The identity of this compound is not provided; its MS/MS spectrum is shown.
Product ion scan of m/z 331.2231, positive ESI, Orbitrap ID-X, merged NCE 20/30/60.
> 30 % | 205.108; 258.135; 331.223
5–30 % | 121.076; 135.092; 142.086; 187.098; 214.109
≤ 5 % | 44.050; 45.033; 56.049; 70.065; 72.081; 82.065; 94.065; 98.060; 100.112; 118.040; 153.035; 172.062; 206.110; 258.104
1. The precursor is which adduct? [M+H]+
2. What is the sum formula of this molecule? C17H26N6O
3. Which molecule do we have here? N-[2-(DIETHYLAMINO)ETHYL]-7-(PYRROLIDIN-1-YL)PYRAZOLO[1,5-A]PYRIMIDINE-5-CARBOXAMIDE
4. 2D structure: CCN(CC)CCNC(=O)c1cc(N2CCCC2)n2nccc2n1
